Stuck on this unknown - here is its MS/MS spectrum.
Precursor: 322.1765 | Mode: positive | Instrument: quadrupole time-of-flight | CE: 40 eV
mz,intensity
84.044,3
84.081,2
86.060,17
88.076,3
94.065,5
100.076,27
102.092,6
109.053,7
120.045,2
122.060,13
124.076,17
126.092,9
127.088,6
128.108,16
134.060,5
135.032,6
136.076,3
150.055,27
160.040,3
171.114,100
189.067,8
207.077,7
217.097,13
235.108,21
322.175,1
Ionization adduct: [M+H]+. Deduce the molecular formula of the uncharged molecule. C16H23N3O4. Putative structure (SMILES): COc1ccccc1NC(=O)C(=O)NCCCN1CCOCC1.
